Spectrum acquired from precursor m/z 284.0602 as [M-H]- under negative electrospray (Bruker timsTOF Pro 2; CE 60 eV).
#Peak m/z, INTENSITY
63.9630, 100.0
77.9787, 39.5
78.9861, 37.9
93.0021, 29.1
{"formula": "C12H15NO5S", "smiles": "O=C(NCCS(C)(=O)=O)c1ccc(C(=O)OC)cc1"}
